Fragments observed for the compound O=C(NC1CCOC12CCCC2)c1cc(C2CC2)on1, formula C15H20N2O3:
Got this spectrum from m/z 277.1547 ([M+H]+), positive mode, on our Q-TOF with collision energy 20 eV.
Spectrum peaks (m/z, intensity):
m/z 77.0389 (I 22) C6H5+ | m/z 79.0550 (I 330) C6H7+ | m/z 81.0704 (I 91) C6H9+ | m/z 95.0858 (I 35) C7H11+ | m/z 107.0863 (I 495) C8H11+ | m/z 125.0967 (I 233) C8H13O+ | m/z 136.0401 (I 148) C7H6NO2+ | m/z 153.0667 (I 999) C7H9N2O2+ | m/z 191.1192 (I 53) C11H15N2O+ | m/z 231.1500 (I 32) C14H19N2O+ | m/z 259.1453 (I 190) C15H19N2O2+ | m/z 277.1553 (I 135) C15H21N2O3+
